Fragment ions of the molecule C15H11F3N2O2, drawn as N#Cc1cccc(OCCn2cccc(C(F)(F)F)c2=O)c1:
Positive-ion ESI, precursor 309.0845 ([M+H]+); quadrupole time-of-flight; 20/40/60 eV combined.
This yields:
75.023: 4
91.055: 23
96.025: 15
101.039: 4
102.034: 18
103.055: 4
115.023: 4
116.050: 19
117.057: 10
118.065: 21
119.050: 5
124.020: 7
128.050: 7
144.026: 48
146.022: 7
146.060: 18
170.042: 18
190.048: 75
289.079: 100
309.085: 36
Collision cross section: 167.2
